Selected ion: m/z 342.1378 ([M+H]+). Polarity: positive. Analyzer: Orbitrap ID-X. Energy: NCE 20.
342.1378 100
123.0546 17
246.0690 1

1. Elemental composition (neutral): C17H19N5OS
2. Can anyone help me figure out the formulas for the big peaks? 123.0546 C6H7N2O+
3. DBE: 11
4. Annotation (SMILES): CCn1nccc1C(=O)N1CCN(c2nc3ccccc3s2)CC1
